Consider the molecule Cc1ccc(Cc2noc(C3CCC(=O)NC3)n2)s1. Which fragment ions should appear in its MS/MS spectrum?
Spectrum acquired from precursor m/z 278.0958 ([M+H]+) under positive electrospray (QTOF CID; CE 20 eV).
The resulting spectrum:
m/z	Rel. Int.	assignment
98.061	0.25	C5H8NO+
111.027	1.00	C6H7S+
126.055	0.06
136.022	0.14
153.049	0.59	C7H9N2S+
207.060	0.08	C10H11N2OS+
249.070	0.17	C12H13N2O2S+
278.097	0.16	C13H16N3O2S+
CCS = 160.2
